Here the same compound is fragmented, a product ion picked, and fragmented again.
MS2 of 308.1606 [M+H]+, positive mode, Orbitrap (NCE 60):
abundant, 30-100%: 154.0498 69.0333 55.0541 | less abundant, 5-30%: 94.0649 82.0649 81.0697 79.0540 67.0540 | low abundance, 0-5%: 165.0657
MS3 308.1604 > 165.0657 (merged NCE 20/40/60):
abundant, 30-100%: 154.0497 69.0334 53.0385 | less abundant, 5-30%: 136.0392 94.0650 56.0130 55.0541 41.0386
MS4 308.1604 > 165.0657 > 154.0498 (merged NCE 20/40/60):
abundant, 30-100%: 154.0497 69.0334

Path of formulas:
C15H22N3O4+ -(C7H13NO2)-> C8H9N2O2+
What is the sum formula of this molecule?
C15H21N3O4
Can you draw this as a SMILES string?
n1oc(C2CC2)cc1C(=O)NCC1CCN(C(=O)OC)CC1
